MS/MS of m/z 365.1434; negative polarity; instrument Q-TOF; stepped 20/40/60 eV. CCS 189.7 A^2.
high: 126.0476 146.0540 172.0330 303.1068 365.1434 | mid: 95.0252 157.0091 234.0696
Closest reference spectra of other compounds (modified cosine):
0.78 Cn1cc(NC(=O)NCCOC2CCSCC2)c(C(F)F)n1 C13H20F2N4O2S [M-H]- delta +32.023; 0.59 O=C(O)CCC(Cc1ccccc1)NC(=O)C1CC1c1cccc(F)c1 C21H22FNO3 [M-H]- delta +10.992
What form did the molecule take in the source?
[M-H]-
So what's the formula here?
C17H20F2N4O3
Functional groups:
urea; benzene ring; pyrazole
Report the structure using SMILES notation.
Cn1cc(NC(=O)NCC2(c3ccccc3)COCCO2)c(C(F)F)n1
